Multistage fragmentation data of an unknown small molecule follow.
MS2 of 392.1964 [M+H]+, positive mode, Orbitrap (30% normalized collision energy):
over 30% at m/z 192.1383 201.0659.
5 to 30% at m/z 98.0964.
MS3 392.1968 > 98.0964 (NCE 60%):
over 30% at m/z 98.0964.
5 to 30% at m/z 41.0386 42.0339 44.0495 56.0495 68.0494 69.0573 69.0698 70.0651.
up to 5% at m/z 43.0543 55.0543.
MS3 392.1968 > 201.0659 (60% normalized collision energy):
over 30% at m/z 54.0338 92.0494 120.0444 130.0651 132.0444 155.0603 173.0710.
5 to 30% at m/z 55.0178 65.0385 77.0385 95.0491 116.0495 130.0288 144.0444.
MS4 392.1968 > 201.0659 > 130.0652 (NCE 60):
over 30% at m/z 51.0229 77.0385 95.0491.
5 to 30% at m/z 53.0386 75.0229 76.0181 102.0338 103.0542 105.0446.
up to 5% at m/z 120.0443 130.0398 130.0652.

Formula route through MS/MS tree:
C23H26N3O3+ -(C17H14N2O3)-> C6H12N+
C23H26N3O3+ -(C12H17NO)-> C11H9N2O2+ -(C2HNO2)-> C9H8N+
1. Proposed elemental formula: C23H25N3O3
2. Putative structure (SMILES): O=C(CCc1nc2ccccc2c(=O)[nH]1)N1CCC(COc2ccccc2)CC1
